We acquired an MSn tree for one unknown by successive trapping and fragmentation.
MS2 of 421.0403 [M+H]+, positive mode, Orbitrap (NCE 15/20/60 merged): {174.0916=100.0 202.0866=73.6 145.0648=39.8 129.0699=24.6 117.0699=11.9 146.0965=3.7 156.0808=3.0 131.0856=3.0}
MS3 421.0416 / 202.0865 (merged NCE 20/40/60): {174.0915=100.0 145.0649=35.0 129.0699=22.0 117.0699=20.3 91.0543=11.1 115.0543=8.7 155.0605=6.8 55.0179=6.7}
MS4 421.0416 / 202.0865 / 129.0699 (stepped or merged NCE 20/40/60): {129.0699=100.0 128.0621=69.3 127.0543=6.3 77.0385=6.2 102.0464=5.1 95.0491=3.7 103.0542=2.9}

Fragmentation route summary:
C18H18IN2O2+, minus C6H6IN gives C12H12NO2+, minus C2H3NO2 gives C10H9+
FORMULA	C18H17IN2O2
SMILES	O=C(CN1CC(c2ccccc2)CC1=O)Nc1ccccc1I
NAME	N-(2-iodophenyl)-2-(2-oxo-4-phenyl-1-pyrrolidinyl)acetamide
